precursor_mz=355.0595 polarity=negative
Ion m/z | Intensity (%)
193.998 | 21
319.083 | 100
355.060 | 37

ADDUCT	[M+Cl]-
CANDIDATE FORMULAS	C14H16ClF3N2O (-0.7 ppm), C17H20O2S2 (-1.2 ppm), C10H22Cl2N2O5 (-1.5 ppm), C13H17FO8 (-2.0 ppm); 37 CHNOPSFCl formulas within 5 ppm
FORMULA	C14H16ClF3N2O
NEUTRAL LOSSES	ClH (hydrogen chloride) to 319.083
SMILES	C1(NC(=O)Nc2ccc(Cl)c(C(F)(F)F)c2)CCCCC1
INSTRUMENT	Orbitrap ID-X
COLLISION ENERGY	NCE 20
